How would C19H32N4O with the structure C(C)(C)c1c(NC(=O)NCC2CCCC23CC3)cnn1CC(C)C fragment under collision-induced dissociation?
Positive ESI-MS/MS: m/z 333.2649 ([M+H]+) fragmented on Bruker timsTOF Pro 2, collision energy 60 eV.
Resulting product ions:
- 110.035 100
- 152.083 54
- 109.076 7
- 84.056 4
- 82.040 3
- 82.066 2
